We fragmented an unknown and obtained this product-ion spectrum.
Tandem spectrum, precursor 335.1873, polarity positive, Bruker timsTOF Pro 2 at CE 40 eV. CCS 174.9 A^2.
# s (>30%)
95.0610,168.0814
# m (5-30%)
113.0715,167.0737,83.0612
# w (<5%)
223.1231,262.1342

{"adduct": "[M+H]+", "precursor_ion": "C20H23N4O+", "formula": "C20H22N4O", "groups": "secondary amine; benzene ring; pyridine; pyrazole", "smiles": "O1CCC(NCc2cccc(-c3cccnc3)c2)C1c1ccnn1C", "name": "(2S,3S)-2-(1-methyl-1H-pyrazol-5-yl)-N-{[3-(pyridin-3-yl)phenyl]methyl}oxolan-3-amine"}
